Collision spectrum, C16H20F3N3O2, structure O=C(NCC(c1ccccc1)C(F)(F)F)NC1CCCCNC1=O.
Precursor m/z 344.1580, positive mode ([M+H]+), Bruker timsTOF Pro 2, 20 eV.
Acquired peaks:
High, over 30% at m/z 129.103 [C6H13N2O+].
Mid, 5 to 30% at m/z 84.080 [C5H10N+] / 155.088 / 190.085 / 155.083 [C7H11N2O2+].
Low, up to 5% at m/z 271.155.
Ion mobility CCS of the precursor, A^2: 254.2
